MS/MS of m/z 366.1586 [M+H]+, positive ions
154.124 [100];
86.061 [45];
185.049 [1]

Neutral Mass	365.1506
Formula	C18H24ClN3O3
Fragments	154.124 C9H16NO+, 86.061 C4H8NO+
Groups	amide, tertiary amine, benzene ring, morpholine, aryl chloride
Smiles	CNC(=O)c1cc(NC(=O)C2COCCN2CC2CCC2)ccc1Cl
Instrument	Bruker timsTOF Pro 2
Collision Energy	40 eV
Ccs	186.6
